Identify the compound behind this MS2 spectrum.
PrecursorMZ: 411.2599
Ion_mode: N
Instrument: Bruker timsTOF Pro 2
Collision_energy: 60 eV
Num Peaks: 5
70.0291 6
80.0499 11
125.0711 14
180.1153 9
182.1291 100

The [M+HCOO]- assignment implies a neutral mass of 411.2599 - 44.9982 = 366.2617 Da.
Elemental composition C19H34N4O3 (-3.8 ppm, RDBE 5), picked from 20 formulas within 10 ppm.
Given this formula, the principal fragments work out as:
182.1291 C9H16N3O-, loss of C11H19NO4
180.1153 C9H14N3O-, loss of C11H21NO4
125.0711 C6H9N2O-, loss of C14H26N2O4
80.0499 C5H6N-, loss of C15H29N3O5
70.0291 C3H4NO-, loss of C17H31N3O4
Q: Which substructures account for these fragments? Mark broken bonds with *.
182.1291 *N1CCN(CC(=O)NC2CC2)CC1
180.1153 *N1CCN(CC(=O)NC2CC2)CC1
Pretty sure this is 4-[(cyclopropylcarbamoyl)methyl]-N-[2-(2-methylpropyl)oxan-3-yl]piperazine-1-carboxamide, C19H34N4O3, SMILES CC(C)CC1OCCCC1NC(=O)N1CCN(CC(=O)NC2CC2)CC1.
Isomers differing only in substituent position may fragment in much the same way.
